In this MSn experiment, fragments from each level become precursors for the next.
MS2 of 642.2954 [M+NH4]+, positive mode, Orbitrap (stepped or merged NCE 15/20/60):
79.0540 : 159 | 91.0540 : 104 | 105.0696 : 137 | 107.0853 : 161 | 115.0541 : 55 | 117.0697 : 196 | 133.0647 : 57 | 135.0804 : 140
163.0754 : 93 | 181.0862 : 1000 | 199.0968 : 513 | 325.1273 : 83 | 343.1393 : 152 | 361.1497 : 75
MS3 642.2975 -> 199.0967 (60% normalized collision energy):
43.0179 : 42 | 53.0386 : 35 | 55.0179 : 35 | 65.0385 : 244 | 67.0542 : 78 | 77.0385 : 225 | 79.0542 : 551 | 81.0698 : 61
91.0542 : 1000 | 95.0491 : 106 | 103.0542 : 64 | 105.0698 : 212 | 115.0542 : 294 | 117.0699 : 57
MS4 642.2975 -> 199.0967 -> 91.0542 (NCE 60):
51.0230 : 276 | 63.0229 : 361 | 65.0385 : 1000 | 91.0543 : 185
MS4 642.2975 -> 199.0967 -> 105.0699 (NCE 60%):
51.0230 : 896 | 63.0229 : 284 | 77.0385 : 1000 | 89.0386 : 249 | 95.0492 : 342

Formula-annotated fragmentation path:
C27H48NO16+ -(C17H33NO12)-> C10H15O4+ -(C3H8O4)-> C7H7+
C27H48NO16+ -(C17H33NO12)-> C10H15O4+ -(C2H6O4)-> C8H9+
1. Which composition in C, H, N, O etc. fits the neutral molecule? C27H44O16
2. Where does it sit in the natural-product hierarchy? Terpenoids > Monoterpenoids
3. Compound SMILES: O1C(COC2OC(CO)C(O)C(O)C2O)C(O)C(O)C(O)C1OCC1=COC(OC(=O)CC(C)C)C2C1CC(O)C2CO
4. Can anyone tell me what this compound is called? Kanokoside D
5. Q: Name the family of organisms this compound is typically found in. Caprifoliaceae
